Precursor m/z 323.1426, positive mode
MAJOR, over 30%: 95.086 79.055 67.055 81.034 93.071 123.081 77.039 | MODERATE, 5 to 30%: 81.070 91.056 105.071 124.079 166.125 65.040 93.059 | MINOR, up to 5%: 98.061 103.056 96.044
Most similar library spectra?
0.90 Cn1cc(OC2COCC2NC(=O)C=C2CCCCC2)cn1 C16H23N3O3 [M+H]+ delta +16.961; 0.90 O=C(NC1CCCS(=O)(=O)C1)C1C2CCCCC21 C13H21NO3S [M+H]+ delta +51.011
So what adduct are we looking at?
[M+H]+
Formula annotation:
C16H22N2O3S
Peak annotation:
95.086 C7H11+, 79.055 C6H7+, 67.055 C5H7+
Moieties:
amide; aniline nitrogen; sulfonamide; benzene ring
Write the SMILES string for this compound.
O=C(NCCS(=O)(=O)Nc1ccccc1)C1C2CCCCC21
Any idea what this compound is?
N-[2-(phenylsulfamoyl)ethyl]bicyclo[4.1.0]heptane-7-carboxamide
Instrument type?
Bruker timsTOF Pro 2
CE:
60 eV
Collision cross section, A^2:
178.6
